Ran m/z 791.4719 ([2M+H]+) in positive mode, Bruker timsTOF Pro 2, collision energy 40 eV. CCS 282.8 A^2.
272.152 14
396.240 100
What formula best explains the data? C22H29N5O2. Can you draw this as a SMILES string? n1cn(-c2ccc(C)cc2C(=O)N2CCN(C(=O)CCC3CCCC3)CC2)cn1. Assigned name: 3-cyclopentyl-1-{4-[5-methyl-2-(4H-1,2,4-triazol-4-yl)benzoyl]piperazin-1-yl}propan-1-one.
